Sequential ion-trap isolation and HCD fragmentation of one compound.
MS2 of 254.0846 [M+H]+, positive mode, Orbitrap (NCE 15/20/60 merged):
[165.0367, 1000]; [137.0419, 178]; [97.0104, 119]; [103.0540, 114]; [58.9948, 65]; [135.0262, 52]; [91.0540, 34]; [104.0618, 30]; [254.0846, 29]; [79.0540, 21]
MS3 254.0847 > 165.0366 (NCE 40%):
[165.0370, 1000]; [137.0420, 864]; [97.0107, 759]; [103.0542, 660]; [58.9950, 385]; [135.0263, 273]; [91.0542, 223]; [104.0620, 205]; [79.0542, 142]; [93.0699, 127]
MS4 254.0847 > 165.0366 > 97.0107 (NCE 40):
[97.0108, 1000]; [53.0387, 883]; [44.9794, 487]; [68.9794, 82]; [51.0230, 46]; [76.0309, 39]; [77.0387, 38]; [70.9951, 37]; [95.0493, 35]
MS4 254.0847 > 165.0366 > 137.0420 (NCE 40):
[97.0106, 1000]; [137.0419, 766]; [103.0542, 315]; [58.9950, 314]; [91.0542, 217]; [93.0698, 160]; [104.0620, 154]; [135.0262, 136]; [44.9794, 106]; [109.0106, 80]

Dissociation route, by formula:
C12H16NO3S+ -(C3H7NO2)-> C9H9OS+ -(C4H4O)-> C5H5S+
C12H16NO3S+ -(C3H7NO2)-> C9H9OS+ -(CO)-> C8H9S+
formula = C12H15NO3S
smiles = CC(NC(=O)c1csc2c1CCCC2)C(=O)O
